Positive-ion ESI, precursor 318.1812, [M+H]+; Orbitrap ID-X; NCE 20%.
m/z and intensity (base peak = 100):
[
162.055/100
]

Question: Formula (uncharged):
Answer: C17H23N3O3
Question: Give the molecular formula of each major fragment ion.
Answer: 162.055 C9H8NO2+
Question: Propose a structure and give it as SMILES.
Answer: O=c1oc2cc(CNC3CCC(NC(C)=O)CC3)ccc2n1C
